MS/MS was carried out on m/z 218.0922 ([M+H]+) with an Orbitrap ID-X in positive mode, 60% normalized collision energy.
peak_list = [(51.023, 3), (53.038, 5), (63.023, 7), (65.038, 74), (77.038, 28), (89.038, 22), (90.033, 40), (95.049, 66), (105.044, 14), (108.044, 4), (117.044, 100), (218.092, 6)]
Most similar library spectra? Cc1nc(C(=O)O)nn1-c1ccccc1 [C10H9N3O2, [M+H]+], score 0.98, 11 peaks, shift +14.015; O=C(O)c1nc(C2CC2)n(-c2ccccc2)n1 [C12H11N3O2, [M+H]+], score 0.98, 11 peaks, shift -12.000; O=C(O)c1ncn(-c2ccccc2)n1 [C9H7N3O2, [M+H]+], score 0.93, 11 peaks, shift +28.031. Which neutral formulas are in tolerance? C11H11N3O2 (-0.9 ppm), C8H15ClF3N (+1.9 ppm), C6H12ClN7 (+3.0 ppm). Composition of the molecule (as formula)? C11H11N3O2. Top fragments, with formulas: 77.038 C6H5+. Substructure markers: 77.038 = phenyl. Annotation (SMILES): c1ccccc1-n1nc(C(=O)O)nc1CC.
